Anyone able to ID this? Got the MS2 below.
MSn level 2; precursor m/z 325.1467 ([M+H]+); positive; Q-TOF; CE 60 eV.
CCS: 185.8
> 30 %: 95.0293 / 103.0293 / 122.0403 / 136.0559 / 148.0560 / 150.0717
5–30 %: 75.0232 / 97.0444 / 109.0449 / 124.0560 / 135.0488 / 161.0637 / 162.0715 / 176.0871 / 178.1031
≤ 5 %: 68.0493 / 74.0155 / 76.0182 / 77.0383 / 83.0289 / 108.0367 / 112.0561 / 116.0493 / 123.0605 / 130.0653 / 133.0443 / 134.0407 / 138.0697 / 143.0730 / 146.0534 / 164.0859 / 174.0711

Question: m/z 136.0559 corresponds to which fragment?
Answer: C8H7FN+
Question: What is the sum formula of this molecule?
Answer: C18H17FN4O
Question: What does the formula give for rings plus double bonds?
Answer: 12
Question: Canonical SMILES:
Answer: N#Cc1ccc(C(=O)NC2CCCN(c3cccc(F)c3)C2)nc1
Question: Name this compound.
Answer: 5-cyano-N-[1-(3-fluorophenyl)piperidin-3-yl]pyridine-2-carboxamide
